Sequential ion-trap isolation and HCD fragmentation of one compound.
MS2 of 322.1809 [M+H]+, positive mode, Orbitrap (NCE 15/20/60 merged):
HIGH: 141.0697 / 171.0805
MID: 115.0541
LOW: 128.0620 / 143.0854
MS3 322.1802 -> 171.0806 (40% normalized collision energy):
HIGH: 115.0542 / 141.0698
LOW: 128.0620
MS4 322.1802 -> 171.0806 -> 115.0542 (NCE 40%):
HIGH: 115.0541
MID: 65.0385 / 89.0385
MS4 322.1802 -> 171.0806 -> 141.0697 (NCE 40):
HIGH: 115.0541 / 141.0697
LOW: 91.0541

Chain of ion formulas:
C21H24NO2+ -(C9H13NO)-> C12H11O+ -(C3H4O)-> C9H7+
C21H24NO2+ -(C9H13NO)-> C12H11O+ -(CH2O)-> C11H9+
Question: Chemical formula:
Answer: C21H23NO2
Question: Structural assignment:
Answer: COc1ccc(CCNCc2c(OC)ccc3ccccc23)cc1
Question: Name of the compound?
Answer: N-[(2-methoxynaphthalen-1-yl)methyl]-2-(4-methoxyphenyl)ethanamine
